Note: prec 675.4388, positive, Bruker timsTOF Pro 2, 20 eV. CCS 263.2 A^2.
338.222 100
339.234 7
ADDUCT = [2M+H]+
FORMULA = C21H27N3O
PRECURSOR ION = C42H55N6O2+
